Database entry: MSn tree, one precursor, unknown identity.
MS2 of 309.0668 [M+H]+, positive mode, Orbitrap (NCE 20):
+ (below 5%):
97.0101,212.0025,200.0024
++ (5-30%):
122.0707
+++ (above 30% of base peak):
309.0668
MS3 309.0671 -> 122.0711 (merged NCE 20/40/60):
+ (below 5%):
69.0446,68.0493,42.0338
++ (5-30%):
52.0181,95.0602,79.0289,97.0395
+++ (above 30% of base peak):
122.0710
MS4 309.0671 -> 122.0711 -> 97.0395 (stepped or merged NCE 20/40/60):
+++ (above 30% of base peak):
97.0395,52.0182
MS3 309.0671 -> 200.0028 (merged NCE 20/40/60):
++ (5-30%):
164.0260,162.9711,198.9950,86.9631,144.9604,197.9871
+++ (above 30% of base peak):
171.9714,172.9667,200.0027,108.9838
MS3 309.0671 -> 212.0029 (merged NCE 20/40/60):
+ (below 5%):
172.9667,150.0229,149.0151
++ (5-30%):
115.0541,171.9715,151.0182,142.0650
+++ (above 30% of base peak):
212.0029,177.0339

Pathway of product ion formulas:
C14H15Cl2N4+ -(C8H7Cl2N)-> C6H8N3+
C14H15Cl2N4+ -(C5H7N3)-> C9H8Cl2N+
C14H15Cl2N4+ -(C4H7N3)-> C10H8Cl2N+
Formula: C14H14Cl2N4
Smiles: Clc1ccc(N2CCN(c3cnccn3)CC2)cc1Cl
